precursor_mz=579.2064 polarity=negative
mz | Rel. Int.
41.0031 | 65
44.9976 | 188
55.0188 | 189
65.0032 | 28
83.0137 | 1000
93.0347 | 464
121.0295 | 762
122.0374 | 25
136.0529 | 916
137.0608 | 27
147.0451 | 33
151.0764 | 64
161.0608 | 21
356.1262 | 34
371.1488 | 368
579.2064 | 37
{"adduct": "[M+HCOO]-", "formula": "C27H34O11", "class": "Lignan glycosides", "np_class": "Shikimates and Phenylpropanoids > Lignans", "smiles": "COc1ccc(CC2C(=O)OCC2Cc2ccc(OC3OC(CO)C(O)C(O)C3O)c(OC)c2)cc1OC", "name": "Styraxlignolide f", "reported_from": "Styrax japonicus", "instrument": "Orbitrap ID-X, MSn scans merged into one pseudo-MS2", "collision_energy": "stepped or merged NCE 15/20/30/40/60"}
